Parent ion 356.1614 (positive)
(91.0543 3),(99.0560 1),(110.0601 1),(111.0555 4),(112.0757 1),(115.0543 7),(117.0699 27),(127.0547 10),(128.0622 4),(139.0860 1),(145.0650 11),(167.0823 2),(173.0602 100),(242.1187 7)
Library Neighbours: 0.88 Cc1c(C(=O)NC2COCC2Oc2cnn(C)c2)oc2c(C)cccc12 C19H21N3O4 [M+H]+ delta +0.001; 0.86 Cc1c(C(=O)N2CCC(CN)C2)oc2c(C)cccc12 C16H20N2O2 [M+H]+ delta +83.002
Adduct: [M+H]+
Formula: C19H21N3O4
Precursor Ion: C19H22N3O4+
Fragments: 173.0602 C11H9O2+, 145.0650 C10H9O+, 117.0699 C9H9+
Smiles: CCc1c(C(=O)NC2COCC2Oc2cnn(C)c2)oc2ccccc12
Instrument: Bruker timsTOF Pro 2
Collision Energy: 40 eV
Ccs: 184.2
